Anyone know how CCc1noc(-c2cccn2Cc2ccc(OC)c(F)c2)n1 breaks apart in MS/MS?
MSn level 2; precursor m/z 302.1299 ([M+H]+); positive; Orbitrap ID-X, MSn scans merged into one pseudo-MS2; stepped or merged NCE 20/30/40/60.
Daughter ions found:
strong (>30%): 51.023 [C4H3+] 77.038 [C6H5+] 139.055 [C8H8FO+]
medium (5-30%): 55.029 [C2H3N2+] 70.021 83.060 95.049 96.037 [C6H5F+] 105.033 [C7H5O+] 176.082 [C9H10N3O+] 302.128
